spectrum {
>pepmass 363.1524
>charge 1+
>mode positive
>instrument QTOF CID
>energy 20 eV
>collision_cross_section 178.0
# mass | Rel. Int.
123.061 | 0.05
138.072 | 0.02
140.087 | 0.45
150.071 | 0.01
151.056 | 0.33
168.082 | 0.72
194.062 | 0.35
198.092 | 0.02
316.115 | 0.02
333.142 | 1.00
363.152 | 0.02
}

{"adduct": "[M+H]+", "precursor_ion": "C19H21F2N2O3+", "fragments": "333.142 C18H19F2N2O2+; 168.082 C9H11FNO+; 140.087 C8H11FN+", "formula": "C19H20F2N2O3", "rdbe": "10", "groups": "urea; benzene ring; aryl fluoride", "smiles": "O=C(NCCc1ccccc1F)NCCc1cc(F)cc2c1OCOC2"}
